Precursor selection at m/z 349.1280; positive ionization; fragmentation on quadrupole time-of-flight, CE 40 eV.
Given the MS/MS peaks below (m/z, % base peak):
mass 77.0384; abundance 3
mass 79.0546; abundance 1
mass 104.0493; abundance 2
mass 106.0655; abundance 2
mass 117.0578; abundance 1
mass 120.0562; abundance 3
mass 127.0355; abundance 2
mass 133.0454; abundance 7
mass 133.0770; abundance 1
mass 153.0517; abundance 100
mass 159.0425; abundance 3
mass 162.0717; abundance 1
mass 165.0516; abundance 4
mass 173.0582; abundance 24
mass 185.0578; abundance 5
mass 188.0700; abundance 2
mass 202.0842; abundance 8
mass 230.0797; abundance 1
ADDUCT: [M+H]+
NEUTRAL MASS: 348.1198
PRECURSOR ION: C17H16F3N4O+
FRAGMENTS: 202.0842 C10H11F3N+, 173.0582 C9H8F3+, 133.0454 C9H6F+
DIAGNOSTIC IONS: 77.0384 = phenyl
FORMULA: C17H15F3N4O
RDBE: 11
GROUPS: amide, benzene ring, trifluoromethyl
SMILES: O=C(Cn1nnc2ccccc21)NCCc1ccc(C(F)(F)F)cc1
